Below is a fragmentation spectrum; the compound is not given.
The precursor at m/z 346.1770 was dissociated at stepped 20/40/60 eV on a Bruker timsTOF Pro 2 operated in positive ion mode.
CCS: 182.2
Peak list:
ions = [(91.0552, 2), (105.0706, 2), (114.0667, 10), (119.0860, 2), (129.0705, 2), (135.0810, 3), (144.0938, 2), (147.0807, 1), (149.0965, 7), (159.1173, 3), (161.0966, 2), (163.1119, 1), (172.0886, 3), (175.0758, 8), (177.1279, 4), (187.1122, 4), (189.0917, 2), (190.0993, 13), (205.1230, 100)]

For [M+H]+ the neutral molecule weighs 346.1770 - 1.0073 = 345.1697.
Q: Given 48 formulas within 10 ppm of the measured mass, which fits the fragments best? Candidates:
C18H23N3O4 +2.5 ppm, 100%
C16H20FN7O -4.7 ppm, 100%
C12H24N7O3P +5.5 ppm, 100%
C11H20FN9O3 +7.0 ppm, 100%
Coverage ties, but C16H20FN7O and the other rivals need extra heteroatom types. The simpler C18H23N3O4 is right (+2.5 ppm; RDBE 9).
Can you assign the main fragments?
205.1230 C13H17O2+, loss of C5H7N3O2
187.1122 C13H15O+, loss of C5H9N3O3
175.0758 C11H11O2+, loss of C7H13N3O2
149.0965 C10H13O+, loss of C8H11N3O3
114.0667 C4H8N3O+, loss of C14H16O3
Record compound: 6-hydroxy-N-(4-methoxy-1H-pyrazol-5-yl)-2,5,7,8-tetramethyl-3,4-dihydro-2H-1-benzopyran-2-carboxamide [C18H23N3O4] COc1cn[nH]c1NC(=O)C1(C)CCc2c(C)c(O)c(C)c(C)c2O1
